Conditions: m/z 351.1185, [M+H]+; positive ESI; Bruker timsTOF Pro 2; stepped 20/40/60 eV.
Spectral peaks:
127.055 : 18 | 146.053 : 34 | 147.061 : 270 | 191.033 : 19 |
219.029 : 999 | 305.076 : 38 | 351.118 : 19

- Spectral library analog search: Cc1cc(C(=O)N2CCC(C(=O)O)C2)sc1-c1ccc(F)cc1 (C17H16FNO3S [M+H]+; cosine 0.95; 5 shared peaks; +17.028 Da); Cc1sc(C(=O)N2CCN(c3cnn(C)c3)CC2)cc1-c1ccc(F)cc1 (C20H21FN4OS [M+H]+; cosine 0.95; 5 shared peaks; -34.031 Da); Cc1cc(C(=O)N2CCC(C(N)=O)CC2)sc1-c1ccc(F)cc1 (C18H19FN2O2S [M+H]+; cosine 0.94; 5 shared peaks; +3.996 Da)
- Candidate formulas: C17H19FN2O3S (+3.4 ppm), C20H18N2O2S (+6.6 ppm), C16H27ClO2S2 (-8.2 ppm); 102 CHNOPSFCl formulas within 10 ppm
- MolecularFormula: C17H19FN2O3S
- Parent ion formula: C17H20FN2O3S+
- Hydrogen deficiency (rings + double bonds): 9
- 2D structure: CCOC(=O)NCCNC(=O)c1cc(C)c(-c2ccc(F)cc2)s1
